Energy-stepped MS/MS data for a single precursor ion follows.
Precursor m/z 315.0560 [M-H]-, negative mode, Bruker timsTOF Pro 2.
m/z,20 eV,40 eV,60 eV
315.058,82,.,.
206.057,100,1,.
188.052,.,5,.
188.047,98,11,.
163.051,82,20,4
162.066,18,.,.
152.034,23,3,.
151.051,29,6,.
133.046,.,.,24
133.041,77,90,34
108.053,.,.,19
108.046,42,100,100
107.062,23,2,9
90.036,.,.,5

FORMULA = C14H12N4O3S
SMILES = Cc1ccc(C(=O)NCc2nc(-c3ccsc3)no2)c(=O)[nH]1
